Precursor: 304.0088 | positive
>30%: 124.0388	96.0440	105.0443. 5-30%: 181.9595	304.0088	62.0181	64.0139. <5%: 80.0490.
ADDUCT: [M+H]+
NEUTRAL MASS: 303.0007
FORMULA: C13H10BrN3O
FRAGMENTS: 181.9595 C7H5BrN+, 105.0443 C6H5N2+, 80.0490 C5H6N+
SMILES: O=C(NN=Cc1cccc(Br)c1)c1ccccn1
INSTRUMENT: Orbitrap ID-X
COLLISION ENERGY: NCE 30
